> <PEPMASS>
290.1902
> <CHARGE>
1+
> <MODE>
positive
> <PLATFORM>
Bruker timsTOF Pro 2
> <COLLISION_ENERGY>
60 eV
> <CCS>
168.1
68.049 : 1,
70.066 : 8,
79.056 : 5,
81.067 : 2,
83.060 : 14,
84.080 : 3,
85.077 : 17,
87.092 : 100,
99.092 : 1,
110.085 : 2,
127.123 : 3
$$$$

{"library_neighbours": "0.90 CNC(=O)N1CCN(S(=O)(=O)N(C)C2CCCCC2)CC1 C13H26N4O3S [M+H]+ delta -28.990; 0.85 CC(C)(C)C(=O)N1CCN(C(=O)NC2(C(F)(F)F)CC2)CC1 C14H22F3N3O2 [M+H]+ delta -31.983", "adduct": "[M+H]+", "formula": "C13H27N3O2S", "groups": "tertiary amine; sulfonamide; piperazine", "smiles": "CCC1CC1CN1CCN(S(=O)(=O)NC(C)C)CC1", "name": "rac-4-{[(1R,2R)-2-ethylcyclopropyl]methyl}-N-(propan-2-yl)piperazine-1-sulfonamide"}
